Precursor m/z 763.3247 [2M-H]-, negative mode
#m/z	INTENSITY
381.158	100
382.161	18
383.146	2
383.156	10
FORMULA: C19H27ClN2O4
INSTRUMENT: Bruker timsTOF Pro 2
COLLISION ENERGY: 20 eV
CCS: 267.9
